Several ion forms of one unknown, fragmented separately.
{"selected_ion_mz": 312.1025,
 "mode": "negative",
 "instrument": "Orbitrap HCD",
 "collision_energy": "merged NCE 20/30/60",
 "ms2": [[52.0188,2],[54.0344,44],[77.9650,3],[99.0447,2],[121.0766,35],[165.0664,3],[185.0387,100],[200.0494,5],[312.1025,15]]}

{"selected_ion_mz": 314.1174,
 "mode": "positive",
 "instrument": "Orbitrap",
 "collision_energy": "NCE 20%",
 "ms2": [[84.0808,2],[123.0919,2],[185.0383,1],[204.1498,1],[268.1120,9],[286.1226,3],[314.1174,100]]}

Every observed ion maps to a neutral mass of 313.1098 from 312.1025 as [M-H]-; 313.1101 from 314.1174 as [M+H]+.
FORMULA	C13H19N3O4S
FRAGMENTS	from the [M+H]+ precursor, 268.1120 C12H18N3O2S+
SMILES	Cn1nc(C2CC2)cc1S(=O)(=O)N1CCCC1(C)C(=O)O
